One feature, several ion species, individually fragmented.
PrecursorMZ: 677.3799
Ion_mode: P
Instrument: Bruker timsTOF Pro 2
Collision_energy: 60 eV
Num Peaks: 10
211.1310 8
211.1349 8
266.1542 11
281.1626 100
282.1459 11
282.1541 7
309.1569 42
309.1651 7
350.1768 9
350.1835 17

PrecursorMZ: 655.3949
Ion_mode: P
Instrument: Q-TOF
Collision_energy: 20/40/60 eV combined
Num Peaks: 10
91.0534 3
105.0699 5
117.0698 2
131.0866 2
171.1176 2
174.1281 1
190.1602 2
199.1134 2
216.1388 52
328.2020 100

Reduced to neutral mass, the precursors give 327.1953 from 677.3799 as [2M+Na]+, 327.1938 from 655.3949 as [2M+H]+.
Composition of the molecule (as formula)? C19H25N3O2
Fragment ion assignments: from the [2M+H]+ precursor, 328.2020 C19H26N3O2+, 216.1388 C14H18NO+, 105.0699 C8H9+
Putative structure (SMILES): C1(C)(c2ccccc2)CCCN(C(=O)Nc2c(C)noc2C)CC1
Identified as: N-(3,5-dimethyl-1,2-oxazol-4-yl)-4-methyl-4-phenylazepane-1-carboxamide
